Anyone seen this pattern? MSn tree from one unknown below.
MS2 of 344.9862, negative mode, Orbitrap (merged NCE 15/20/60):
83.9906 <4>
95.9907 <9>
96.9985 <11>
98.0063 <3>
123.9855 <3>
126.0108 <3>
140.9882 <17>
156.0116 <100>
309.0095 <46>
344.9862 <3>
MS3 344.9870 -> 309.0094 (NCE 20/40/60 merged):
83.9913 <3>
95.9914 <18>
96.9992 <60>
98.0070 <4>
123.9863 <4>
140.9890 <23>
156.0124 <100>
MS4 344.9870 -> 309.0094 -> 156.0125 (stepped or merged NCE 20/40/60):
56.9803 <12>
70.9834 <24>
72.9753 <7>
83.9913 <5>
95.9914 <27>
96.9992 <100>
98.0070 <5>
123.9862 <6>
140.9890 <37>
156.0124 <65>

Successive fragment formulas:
C13H11Cl2N2O3S- -(ClH)-> C13H10ClN2O3S- -(C7H4ClNO)-> C6H6NO2S-
Adduct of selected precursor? [M+Cl]-. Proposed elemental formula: C13H11ClN2O3S. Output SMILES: C(=O)(OC)c1sccc1NC(=O)Nc1ccc(Cl)cc1.
